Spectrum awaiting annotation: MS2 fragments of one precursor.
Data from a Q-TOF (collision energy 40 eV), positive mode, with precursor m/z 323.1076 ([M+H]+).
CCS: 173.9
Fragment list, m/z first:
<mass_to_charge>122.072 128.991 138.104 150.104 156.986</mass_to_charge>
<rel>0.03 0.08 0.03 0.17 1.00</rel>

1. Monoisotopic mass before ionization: 322.0997
2. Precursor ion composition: C15H17ClFN4O+
3. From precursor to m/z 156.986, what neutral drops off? C8H14N4
4. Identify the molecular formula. C15H16ClFN4O
5. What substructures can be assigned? amide; benzene ring; piperidine; aryl fluoride; aryl chloride
6. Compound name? 1-(3-chloro-2-fluorobenzoyl)-2-(5-methyl-1H-1,2,4-triazol-3-yl)piperidine
7. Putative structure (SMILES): Cc1nc(C2CCCCN2C(=O)c2cccc(Cl)c2F)n[nH]1
